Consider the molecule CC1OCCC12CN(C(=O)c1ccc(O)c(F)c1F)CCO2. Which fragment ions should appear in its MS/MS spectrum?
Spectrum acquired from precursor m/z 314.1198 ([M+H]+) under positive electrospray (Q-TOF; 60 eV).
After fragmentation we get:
74.060:6[C3H8NO+] 75.005:2 96.082:2[C6H10N+] 97.066:14[C6H9O+] 101.020:59[C5H3F2+] 129.015:30[C6H3F2O+] 156.028:3 157.010:100[C7H3F2O2+]
CCS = 167.3
